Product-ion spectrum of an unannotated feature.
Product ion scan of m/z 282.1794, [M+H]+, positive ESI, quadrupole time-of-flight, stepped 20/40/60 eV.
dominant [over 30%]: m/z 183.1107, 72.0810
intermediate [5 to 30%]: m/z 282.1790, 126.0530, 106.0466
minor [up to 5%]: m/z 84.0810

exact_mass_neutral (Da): 281.1715. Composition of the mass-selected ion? C12H23F3N3O+. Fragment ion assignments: 183.1107 C7H14F3N2+; 126.0530 C4H7F3N+; 106.0466 C4H6F2N+; 84.0810 C5H10N+; 72.0810 C4H10N+. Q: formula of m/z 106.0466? C4H6F2N+. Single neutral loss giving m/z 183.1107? C5H9NO. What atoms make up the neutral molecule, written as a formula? C12H22F3N3O. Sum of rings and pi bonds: 2. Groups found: amide; primary amine; tertiary amine; piperazine; trifluoromethyl. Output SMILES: CCCC(N)C(=O)N1CCN(CC(F)(F)F)C(C)C1.
